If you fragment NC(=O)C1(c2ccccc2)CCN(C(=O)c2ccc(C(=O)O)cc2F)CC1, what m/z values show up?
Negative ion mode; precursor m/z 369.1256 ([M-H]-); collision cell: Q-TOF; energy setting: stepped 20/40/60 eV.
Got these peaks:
# +++ > 30 %
369.127 305.131
# ++ 5–30 %
326.123 262.125 325.137 282.131
# + ≤ 5 %
154.066 156.082
CCS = 199.7
